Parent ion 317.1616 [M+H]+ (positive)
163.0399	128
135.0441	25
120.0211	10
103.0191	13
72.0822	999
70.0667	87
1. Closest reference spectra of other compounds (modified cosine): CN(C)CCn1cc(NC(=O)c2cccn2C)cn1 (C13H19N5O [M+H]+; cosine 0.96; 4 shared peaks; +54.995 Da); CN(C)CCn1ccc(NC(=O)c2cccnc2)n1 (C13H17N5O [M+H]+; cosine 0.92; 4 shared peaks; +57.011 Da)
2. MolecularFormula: C16H20N4O3
3. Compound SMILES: COC(=O)c1ccc(C(=O)Nc2cnn(CCN(C)C)c2)cc1
4. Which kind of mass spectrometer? Bruker timsTOF Pro 2
5. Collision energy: 40 eV
6. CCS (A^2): 188.8
